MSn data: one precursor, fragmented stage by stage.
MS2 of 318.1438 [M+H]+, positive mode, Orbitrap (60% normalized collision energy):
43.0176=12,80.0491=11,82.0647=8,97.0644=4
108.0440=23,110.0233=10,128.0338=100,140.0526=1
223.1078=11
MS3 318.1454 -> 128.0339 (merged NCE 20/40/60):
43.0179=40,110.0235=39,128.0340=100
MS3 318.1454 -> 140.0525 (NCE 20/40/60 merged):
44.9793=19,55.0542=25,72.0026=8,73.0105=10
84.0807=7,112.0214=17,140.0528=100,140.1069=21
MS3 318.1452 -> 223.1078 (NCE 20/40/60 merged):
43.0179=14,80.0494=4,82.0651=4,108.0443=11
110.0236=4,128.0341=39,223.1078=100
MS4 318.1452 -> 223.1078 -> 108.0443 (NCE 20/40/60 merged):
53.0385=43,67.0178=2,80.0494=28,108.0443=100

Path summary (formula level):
C16H20N3O4+ -(C5H5NO)-> C11H15N2O3+ -(C5H9NO2)-> C6H6NO+
Question: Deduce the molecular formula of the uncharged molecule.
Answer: C16H19N3O4
Question: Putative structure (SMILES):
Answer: COC1CC(COc2cccnc2)N(C(=O)c2cc(C)on2)C1
